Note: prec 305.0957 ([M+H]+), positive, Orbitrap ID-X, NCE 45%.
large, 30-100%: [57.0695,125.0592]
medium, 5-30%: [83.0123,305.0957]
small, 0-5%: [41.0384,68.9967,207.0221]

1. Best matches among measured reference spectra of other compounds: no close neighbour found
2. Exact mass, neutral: 304.0882
3. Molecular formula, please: C15H16N2O3S
4. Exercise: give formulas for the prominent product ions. 57.0695 C4H9+, 41.0384 C3H5+
5. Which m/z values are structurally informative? 57.0695 = butyl cation
6. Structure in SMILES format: c1c(OC)ccc2c1sc1nc(O)c(CCCC)c(=O)n12
